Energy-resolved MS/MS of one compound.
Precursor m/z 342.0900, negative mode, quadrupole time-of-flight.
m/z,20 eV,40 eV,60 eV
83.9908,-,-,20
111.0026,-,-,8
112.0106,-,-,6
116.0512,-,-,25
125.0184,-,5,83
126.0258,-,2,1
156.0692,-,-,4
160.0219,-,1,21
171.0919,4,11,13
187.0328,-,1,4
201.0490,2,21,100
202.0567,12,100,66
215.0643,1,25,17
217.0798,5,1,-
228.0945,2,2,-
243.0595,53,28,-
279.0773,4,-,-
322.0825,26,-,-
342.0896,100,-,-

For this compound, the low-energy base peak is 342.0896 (C15H15F3N3OS-) and the high-energy base peak is 201.0490 (C11H9N2S-).
Question: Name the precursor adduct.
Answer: [M-H]-
Question: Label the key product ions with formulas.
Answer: 322.0825 C15H14F2N3OS-, 243.0595 C13H11N2OS-, 215.0643 C12H11N2S-, 202.0567 C11H10N2S-, 201.0490 C11H9N2S-, 171.0919 C11H11N2-, 125.0184 C5H5N2S-, 83.9908 C3H2NS-
Question: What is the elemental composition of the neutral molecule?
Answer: C15H16F3N3OS
Question: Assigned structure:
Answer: Cc1[nH]c(SCC(=O)NCC(F)(F)F)nc1Cc1ccccc1
